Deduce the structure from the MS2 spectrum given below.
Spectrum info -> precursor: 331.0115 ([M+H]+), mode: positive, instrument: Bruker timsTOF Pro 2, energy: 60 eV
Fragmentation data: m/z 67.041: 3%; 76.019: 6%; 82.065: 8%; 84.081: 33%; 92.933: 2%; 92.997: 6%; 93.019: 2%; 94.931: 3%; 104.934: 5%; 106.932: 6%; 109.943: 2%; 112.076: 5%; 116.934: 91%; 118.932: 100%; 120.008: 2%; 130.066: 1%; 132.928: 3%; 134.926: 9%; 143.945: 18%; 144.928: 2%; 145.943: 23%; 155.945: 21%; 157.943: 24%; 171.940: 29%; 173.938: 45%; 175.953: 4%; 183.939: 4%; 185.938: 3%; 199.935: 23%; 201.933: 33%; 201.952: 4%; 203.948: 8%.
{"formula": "C12H15BrN2O2S", "smiles": "NC(=O)CN(C(=O)c1cc(Br)cs1)C1CCCC1"}
